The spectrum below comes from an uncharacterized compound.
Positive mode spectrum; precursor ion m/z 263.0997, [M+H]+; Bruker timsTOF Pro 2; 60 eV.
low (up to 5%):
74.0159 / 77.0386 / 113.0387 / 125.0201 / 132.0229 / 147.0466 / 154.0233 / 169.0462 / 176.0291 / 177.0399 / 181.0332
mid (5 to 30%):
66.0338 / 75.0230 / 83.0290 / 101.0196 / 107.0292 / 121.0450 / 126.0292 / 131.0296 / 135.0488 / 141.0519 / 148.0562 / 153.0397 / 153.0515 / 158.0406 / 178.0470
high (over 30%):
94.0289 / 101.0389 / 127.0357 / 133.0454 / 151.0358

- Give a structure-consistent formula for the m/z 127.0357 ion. C7H5F2+
- Single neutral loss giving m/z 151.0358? C5H8N2O
- Neutral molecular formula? C14H12F2N2O
- What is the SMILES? O=C(c1ccc[nH]1)N1CCc2c(F)ccc(F)c2C1
- Name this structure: 5,8-difluoro-2-(1H-pyrrole-2-carbonyl)-1,2,3,4-tetrahydroisoquinoline
